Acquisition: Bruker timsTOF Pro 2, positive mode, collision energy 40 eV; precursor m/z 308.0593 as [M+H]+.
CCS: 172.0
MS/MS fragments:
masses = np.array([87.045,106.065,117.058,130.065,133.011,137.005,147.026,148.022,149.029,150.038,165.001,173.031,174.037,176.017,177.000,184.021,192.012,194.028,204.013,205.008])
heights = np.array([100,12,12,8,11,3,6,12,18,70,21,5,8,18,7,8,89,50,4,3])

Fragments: 194.028 C9H8NO2S+, 192.012 C9H6NO2S+, 176.017 C9H6NOS+, 150.038 C8H8NS+, 149.029 C8H7NS+, 148.022 C8H6NS+, 133.011 C8H5S+, 87.045 C4H7O2+
Formula: C14H13NO5S
Rdbe: 9
Smiles: O=C(O)c1cc2cc(NC(=O)C3COCCO3)ccc2s1
